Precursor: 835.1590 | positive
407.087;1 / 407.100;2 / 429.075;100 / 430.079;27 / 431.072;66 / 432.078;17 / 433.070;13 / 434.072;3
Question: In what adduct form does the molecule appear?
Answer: [2M+Na]+
Question: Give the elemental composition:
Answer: C20H20Cl2N2O3
Question: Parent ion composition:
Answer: C40H40Cl4N4NaO6+
Question: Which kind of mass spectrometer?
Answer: Bruker timsTOF Pro 2
Question: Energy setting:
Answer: stepped 20/40/60 eV
Question: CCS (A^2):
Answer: 274.4
